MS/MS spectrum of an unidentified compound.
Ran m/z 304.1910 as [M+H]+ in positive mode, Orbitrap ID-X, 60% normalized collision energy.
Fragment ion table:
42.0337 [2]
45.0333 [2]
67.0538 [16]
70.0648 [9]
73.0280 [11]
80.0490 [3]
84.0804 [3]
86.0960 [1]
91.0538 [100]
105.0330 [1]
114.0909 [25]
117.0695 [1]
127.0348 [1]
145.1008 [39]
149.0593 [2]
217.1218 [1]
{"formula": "C18H25NO3", "groups": "ester, tertiary amine, benzene ring, morpholine", "smiles": "O=C(OCCN1CCOCC1)C1(c2ccccc2)CCCC1"}
